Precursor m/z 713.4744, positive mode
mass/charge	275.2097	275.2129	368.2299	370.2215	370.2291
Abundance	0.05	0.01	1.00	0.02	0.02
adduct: [2M+Na]+
formula: C20H31N3O2
smiles: CC(C)C1CCC(C(=O)N2CCC(NC(=O)c3ccc[nH]3)CC2)CC1
instrument: Bruker timsTOF Pro 2
collision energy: 60 eV
ccs: 272.1
